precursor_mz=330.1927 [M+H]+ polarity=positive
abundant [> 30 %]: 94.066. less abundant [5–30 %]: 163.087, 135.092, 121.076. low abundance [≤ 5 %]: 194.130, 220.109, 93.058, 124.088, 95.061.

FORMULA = C17H23N5O2
SMILES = CN1C(=O)CCC(C(=O)NCc2ccn(C)c2)C1c1nccn1C
INSTRUMENT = Bruker timsTOF Pro 2
COLLISION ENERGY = 40 eV
CCS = 181.5
